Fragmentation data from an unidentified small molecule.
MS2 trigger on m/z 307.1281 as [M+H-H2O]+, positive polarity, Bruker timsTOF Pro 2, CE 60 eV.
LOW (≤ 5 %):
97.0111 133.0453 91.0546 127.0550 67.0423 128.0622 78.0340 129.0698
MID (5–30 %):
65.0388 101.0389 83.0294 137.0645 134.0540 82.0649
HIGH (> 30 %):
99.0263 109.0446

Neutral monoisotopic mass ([M+H-H2O]+): 307.1281 + 17.0033 = 324.1314 Da
Accurate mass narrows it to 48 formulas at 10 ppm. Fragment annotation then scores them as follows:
C16H21FN2O2S +1.9 ppm, 100%
C13H19F3N2O4 +5.2 ppm, 91%
C9H18F2N8OS +6.6 ppm, 100%
Fragment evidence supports C16H21FN2O2S and C9H18F2N8OS equally; accepted formula C16H21FN2O2S at +1.9 ppm with RDBE 7.
Annotated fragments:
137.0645 C8H8FN+, loss of C8H12NOS
134.0540 C9H7F+, loss of C7H13N2OS
109.0446 C7H6F+, loss of C9H14N2OS; fluorobenzyl
101.0389 C8H5+, loss of C8H15FN2OS
99.0263 C5H7S+, loss of C11H13FN2O
82.0649 C5H8N+, loss of C11H12FNOS
65.0388 C5H5+, loss of C11H15FN2OS
Putative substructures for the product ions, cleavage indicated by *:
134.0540 *C1(c2ccccc2F)CC1
99.0263 *CC1(*)CCSC1
Candidate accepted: O=C(NCC1(O)CCSC1)NCC1(c2ccccc2F)CC1, C16H21FN2O2S.
